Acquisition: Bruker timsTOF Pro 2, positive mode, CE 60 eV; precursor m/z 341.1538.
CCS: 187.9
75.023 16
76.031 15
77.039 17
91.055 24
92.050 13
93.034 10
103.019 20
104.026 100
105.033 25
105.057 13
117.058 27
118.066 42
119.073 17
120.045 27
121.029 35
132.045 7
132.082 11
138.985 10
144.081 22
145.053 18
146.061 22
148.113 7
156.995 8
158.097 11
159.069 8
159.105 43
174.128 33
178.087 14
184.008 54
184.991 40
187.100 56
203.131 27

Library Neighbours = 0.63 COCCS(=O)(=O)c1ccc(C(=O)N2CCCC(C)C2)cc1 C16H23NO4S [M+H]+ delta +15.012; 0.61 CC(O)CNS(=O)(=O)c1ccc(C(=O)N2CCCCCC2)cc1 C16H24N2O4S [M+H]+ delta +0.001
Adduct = [M+H]+
Candidate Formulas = C16H24N2O4S (+2.5 ppm), C19H21ClN4 (+3.1 ppm), C15H27Cl2FN2O (-5.7 ppm), C12H17F5N6 (+8.9 ppm); 59 CHNOPSFCl formulas within 10 ppm
Formula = C16H24N2O4S
Smiles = N(C(C)CO)S(=O)(=O)c1ccc(C(=O)N2CCC(C)(C)C2)cc1
